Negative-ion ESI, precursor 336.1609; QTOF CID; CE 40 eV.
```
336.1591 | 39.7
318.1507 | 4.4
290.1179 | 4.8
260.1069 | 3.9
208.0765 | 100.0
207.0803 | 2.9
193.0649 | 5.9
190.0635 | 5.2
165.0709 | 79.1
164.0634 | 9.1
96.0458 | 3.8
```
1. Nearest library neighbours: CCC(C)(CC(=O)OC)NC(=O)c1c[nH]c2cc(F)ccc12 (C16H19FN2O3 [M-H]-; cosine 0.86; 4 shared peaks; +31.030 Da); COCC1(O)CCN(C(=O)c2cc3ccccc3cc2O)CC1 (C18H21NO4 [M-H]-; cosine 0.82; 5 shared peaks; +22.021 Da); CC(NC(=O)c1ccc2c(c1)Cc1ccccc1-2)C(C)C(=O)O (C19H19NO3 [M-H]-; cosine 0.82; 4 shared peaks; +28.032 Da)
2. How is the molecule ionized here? [M-H]-
3. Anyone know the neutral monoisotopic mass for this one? 337.1678
4. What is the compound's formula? C21H23NO3
5. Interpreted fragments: 290.1179 C19H16NO2-; 208.0765 C14H10NO-; 193.0649 C14H9O-; 165.0709 C13H9-; 164.0634 C13H8-
6. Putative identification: N-[4-(2-hydroxyethyl)oxan-4-yl]-9H-fluorene-2-carboxamide
7. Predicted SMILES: O=C(NC1(CCO)CCOCC1)c1ccc2c(c1)Cc1ccccc1-2
